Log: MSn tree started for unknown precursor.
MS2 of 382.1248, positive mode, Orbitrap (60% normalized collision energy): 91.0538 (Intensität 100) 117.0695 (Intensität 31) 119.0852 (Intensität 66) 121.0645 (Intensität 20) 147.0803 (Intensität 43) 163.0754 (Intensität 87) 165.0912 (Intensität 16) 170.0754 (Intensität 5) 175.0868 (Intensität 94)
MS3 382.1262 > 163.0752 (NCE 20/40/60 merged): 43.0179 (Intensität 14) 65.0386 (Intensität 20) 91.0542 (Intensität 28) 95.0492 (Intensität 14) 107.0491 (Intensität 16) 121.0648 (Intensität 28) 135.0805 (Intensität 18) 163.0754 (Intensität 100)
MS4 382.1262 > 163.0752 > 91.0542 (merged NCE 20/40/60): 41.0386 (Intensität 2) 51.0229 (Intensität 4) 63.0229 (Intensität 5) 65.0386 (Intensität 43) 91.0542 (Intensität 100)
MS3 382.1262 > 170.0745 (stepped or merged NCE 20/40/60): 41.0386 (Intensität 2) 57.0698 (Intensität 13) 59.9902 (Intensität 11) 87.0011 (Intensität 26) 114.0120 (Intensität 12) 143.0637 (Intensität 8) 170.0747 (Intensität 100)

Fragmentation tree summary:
C17H24N3O3S2+ -(C10H12O3S)-> C7H12N3S+
Selected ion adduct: [M+H]+. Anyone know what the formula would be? C17H23N3O3S2. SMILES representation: c1(C(C)(C)C)nnc(CNS(=O)(=O)c2ccc3c(c2)CC(C)(C)O3)s1.
